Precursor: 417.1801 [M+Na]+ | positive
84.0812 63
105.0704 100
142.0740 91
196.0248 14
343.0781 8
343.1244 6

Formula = C20H30N2O4S
Diagnostic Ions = 84.0812 = tetrahydropyridinium (piperidine type)
Rdbe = 7
Smiles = COCc1cccc(CC(=O)N2CCCC(S(=O)(=O)NC3CCCC3)C2)c1
Instrument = Bruker timsTOF Pro 2
Collision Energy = 60 eV
Ccs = 271.0
